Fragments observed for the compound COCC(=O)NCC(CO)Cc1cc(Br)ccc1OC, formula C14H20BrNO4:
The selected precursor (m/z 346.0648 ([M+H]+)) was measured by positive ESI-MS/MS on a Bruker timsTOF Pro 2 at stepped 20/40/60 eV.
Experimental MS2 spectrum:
90.047	13.7 <C7H6+>
102.056	12.5 <C4H8NO2+>
115.055	8.6 <C9H7+>
117.070	12.3 <C9H9+>
145.065	24.1 <C10H9O+>
159.081	21.3 <C11H11O+>
160.088	62.3 <C11H12O+>
168.965	40.0 <C7H6Br+>
198.976	45.4 <C8H8BrO+>
239.007	8.7 <C11H12BrO+>
328.055	100.0 <C14H19BrNO3+>
346.065	12.0 <C14H21BrNO4+>
